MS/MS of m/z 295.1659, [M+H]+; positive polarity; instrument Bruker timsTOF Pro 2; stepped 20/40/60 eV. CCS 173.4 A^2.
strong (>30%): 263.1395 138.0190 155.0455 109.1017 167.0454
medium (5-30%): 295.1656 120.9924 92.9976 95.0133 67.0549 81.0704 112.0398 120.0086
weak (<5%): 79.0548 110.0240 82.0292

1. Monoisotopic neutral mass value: 294.1580
2. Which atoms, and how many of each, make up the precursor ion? C15H23N2O4+
3. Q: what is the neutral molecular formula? C15H22N2O4
4. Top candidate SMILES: COCC1(CNC(=O)c2cc(C(N)=O)co2)CCCCC1
